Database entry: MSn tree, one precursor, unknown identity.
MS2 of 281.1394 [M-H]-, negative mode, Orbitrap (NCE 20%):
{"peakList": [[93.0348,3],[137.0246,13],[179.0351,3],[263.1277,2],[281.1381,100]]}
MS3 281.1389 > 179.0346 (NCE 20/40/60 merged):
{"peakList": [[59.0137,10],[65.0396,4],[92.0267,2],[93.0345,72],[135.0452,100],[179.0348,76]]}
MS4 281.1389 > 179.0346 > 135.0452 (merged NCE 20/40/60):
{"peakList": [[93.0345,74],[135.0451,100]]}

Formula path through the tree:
C15H21O5- -(C6H14O)-> C9H7O4- -(CO2)-> C8H7O2-
1. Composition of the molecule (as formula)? C15H22O5
2. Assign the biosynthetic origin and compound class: Terpenoids; Sesquiterpenoids; Bisabolane sesquiterpenoids
3. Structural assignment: CC(CO)CCCC(C)(O)c1ccc(C(=O)O)cc1O
4. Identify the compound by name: 12-Hydroxysydonic acid
